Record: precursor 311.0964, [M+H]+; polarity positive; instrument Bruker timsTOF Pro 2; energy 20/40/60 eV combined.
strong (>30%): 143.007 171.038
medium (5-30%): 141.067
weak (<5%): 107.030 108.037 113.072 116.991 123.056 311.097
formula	C15H16ClFN2O2
groups	amide, benzene ring, aryl fluoride, aryl chloride
smiles	Cc1noc(C)c1NC(=O)C(C)(C)c1cccc(Cl)c1F
